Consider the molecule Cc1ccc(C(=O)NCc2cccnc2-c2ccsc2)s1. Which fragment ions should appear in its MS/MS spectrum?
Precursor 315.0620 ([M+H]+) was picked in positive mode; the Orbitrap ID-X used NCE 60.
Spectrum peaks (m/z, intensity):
mass/charge  abundance
117.0569  4
125.0052  78
130.0648  40
141.0571  10
147.0260  10
173.0294  43
174.0371  100
